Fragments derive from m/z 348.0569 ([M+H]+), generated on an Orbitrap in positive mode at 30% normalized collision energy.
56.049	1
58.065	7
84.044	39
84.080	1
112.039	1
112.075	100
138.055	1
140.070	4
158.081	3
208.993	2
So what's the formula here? C16H14ClN3O2S. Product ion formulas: 112.075 C6H10NO+; 84.044 C4H6NO+; 58.065 C3H8N+. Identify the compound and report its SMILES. CCN1CC(c2nc(-c3sc4ccccc4c3Cl)no2)CC1=O. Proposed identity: 4-[3-(3-chloro-1-benzothiophen-2-yl)-1,2,4-oxadiazol-5-yl]-1-ethylpyrrolidin-2-one.
